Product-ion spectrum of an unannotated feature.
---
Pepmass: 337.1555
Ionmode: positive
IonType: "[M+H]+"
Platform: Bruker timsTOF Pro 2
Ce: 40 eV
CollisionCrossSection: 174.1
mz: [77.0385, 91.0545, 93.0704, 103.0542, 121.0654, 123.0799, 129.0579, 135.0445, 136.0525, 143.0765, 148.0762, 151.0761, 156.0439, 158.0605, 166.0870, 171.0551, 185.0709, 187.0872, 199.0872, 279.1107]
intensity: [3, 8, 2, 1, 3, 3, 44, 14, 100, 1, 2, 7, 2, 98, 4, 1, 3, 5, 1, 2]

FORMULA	C20H20N2O3
SMILES	COc1cccc(CN(C)C(=O)c2cccc3ncccc23)c1OC
NAME	N-[(2,3-dimethoxyphenyl)methyl]-N-methylquinoline-5-carboxamide
